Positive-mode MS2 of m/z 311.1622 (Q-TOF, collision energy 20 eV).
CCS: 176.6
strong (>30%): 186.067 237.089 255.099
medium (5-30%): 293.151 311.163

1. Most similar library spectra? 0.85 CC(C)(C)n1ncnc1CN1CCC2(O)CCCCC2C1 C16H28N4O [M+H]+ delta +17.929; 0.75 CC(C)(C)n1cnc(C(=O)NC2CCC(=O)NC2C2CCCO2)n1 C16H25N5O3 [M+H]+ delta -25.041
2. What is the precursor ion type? [M+H]+
3. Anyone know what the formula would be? C16H18N6O
4. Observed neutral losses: H2O (water) to 293.151; C4H8 (butene) to 255.099
5. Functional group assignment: amide; benzene ring; pyrazole
6. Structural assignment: CC(C)(C)n1cnc(C(=O)Nc2ccccc2-c2cc[nH]n2)n1
